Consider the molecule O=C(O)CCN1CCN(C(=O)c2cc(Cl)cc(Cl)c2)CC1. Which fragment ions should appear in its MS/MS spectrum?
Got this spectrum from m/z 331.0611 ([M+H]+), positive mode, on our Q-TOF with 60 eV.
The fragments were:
STRONG (30-100%): 144.961 [C6H3Cl2+]
MEDIUM (5-30%): 105.071, 108.984 [C6H2Cl+]
Collision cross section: 180.3
